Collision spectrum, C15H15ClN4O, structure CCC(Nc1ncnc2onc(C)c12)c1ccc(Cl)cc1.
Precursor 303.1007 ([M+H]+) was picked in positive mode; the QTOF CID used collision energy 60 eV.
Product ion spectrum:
mz,intensity,formula
79.0302,7,
89.0396,9,C7H5+
99.0006,5,
107.0246,19,
125.0159,100,C7H6Cl+
Ion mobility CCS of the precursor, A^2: 174.3
